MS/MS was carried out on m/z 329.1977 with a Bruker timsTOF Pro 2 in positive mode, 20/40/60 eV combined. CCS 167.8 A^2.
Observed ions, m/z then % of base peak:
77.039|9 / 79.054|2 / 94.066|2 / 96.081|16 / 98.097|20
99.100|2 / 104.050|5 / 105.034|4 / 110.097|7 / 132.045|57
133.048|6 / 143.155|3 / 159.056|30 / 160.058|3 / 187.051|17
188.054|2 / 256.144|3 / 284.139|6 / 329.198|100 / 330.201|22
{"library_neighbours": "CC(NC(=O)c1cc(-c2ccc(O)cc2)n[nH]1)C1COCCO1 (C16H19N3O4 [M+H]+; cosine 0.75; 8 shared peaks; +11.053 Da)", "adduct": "[M+H]+", "formula": "C18H24N4O2", "precursor_ion": "C18H25N4O2+", "fragments": "187.051 C10H7N2O2+; 159.056 C9H7N2O+; 98.097 C6H12N+; 96.081 C6H10N+; 77.039 C6H5+", "smiles": "CN(C)CC1CCN(C(=O)Cn2ncc(=O)c3ccccc32)CC1"}
